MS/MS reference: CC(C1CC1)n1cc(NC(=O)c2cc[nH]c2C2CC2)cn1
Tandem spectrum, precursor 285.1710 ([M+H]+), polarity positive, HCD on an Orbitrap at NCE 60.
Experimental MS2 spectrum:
|peak_mz|Relative|Ion|
|:---|:---|:---|
|134.0597|0.26|C8H8NO+|
|108.0804|0.05|C7H10N+|
|106.0648|1.00|C7H8N+|
|95.0488|0.02||
|93.0569|0.02|C6H7N+|
|80.0491|0.09|C5H6N+|
|79.0539|0.30||
|69.0695|0.24|C5H9+|
|41.0385|0.21|C3H5+|
